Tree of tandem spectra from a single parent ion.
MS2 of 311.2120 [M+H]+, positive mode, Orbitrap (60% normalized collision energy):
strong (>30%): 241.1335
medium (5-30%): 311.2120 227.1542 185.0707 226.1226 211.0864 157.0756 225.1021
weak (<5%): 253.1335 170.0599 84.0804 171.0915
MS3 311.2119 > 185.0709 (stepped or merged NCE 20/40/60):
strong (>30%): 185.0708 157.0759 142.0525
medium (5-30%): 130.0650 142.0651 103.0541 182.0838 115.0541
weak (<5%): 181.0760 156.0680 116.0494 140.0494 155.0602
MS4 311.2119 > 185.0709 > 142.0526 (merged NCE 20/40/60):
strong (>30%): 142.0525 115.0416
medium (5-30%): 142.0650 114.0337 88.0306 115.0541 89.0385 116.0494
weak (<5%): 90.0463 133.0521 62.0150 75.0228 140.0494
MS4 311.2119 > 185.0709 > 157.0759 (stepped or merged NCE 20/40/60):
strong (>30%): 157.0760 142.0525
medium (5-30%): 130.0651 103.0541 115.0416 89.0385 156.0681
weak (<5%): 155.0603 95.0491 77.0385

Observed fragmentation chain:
C20H27N2O+ -(C9H18)-> C11H9N2O+ -(C2H3O)-> C9H6N2+
C20H27N2O+ -(C9H18)-> C11H9N2O+ -(CO)-> C10H9N2+
Predicted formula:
C20H26N2O
Structure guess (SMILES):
CCCCCNc1c2c(nc3ccccc13)CC(C)(C)CC2=O
